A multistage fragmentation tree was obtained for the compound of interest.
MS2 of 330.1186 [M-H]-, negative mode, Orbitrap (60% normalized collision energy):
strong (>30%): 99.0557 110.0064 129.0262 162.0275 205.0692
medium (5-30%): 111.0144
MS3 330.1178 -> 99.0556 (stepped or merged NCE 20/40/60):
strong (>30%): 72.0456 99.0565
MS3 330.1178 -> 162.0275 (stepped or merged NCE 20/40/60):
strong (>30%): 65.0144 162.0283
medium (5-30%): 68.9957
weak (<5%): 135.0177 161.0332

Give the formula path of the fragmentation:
C13H15F3N5O2- -(C9H8F3N3O)-> C4H7N2O-
C13H15F3N5O2- -(C8H12N2O2)-> C5H3F3N3-
Formula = C13H16F3N5O2
Smiles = CC(=O)NCC(=O)N1CCN(c2cc(C(F)(F)F)ncn2)CC1
